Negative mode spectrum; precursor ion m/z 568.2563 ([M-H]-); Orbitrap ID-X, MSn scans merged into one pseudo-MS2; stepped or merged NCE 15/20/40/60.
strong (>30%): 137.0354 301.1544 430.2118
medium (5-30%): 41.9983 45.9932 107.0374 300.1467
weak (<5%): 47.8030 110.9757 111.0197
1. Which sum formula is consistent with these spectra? C32H35N5O5
2. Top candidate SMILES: c1ccc2c(CC(NC(=O)Nc3ccc([N+](=O)[O-])cc3)C(=O)NCC3(c4ccc(OC)cc4)CCCCC3)c[nH]c2c1
3. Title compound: ML-18
